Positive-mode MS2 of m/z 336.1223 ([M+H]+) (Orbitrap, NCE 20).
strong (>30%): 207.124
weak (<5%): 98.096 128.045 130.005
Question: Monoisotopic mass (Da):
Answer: 335.1149
Question: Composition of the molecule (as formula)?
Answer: C15H18ClN5O2
Question: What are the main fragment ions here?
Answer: 207.124 C10H15N4O+
Question: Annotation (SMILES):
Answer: Cn1cc(C(=O)N2CCC(COc3ccncc3Cl)CC2)nn1
